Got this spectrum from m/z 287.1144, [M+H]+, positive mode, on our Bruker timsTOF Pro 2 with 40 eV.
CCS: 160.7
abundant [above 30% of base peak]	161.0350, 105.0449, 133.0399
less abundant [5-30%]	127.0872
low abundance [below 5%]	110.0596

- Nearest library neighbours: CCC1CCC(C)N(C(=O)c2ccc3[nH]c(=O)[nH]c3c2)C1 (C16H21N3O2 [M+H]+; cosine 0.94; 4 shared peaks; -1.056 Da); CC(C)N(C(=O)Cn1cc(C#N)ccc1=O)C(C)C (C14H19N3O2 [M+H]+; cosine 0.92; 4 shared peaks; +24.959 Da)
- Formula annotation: C14H14N4O3
- Fragment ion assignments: 133.0399 C7H5N2O+; 127.0872 C6H11N2O+; 105.0449 C6H5N2+
- Structure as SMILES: O=c1[nH]c2cccc(-c3nc(C4CCCOC4)no3)c2[nH]1
- Library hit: 4-[3-(oxan-3-yl)-1,2,4-oxadiazol-5-yl]-2,3-dihydro-1H-1,3-benzodiazol-2-one
